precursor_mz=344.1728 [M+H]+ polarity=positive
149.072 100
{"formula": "C17H21N5O3", "fragments": "149.072 C8H9N2O+", "smiles": "Cn1nc(C(=O)N2CCC(n3cc(C(=O)O)cn3)CC2)cc1C1CC1", "instrument": "Bruker timsTOF Pro 2", "collision_energy": "40 eV"}
